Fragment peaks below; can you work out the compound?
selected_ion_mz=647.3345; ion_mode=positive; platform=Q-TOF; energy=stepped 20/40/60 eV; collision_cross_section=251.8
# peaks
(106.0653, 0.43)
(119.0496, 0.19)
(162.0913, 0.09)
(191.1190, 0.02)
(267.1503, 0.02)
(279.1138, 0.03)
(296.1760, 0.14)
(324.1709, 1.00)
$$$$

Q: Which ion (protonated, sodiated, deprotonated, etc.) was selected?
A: [2M+H]+
Q: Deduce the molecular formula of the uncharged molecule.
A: C19H21N3O2
Q: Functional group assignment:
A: amide, lactam, tertiary amine, benzene ring
Q: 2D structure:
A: CN(C)C(=O)c1cccc(CN2CC(=O)Nc3ccccc3C2)c1
Q: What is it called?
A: N,N-dimethyl-3-[(2-oxo-2,3,4,5-tetrahydro-1H-1,4-benzodiazepin-4-yl)methyl]benzamide
